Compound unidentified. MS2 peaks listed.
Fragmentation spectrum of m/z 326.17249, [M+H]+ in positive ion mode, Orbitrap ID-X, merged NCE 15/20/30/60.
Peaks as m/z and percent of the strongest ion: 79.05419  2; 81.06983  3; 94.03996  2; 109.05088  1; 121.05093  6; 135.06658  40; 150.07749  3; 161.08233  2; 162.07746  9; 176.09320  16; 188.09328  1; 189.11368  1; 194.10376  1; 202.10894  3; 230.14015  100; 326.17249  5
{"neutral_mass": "325.1651", "precursor_ion": "C16H20N7O+", "fragments": "230.14015 C12H16N5+, 202.10894 C10H12N5+, 176.09320 C8H10N5+, 162.07746 C7H8N5+, 150.07749 C6H8N5+, 135.06658 C6H7N4+, 121.05093 C5H5N4+, 81.06983 C6H9+", "formula": "C16H19N7O", "rdbe": "11", "groups": "aniline nitrogen, piperidine, pyrimidine", "smiles": "Cc1nnc2c(N3CCCC(COc4ncccn4)C3)nccn12"}
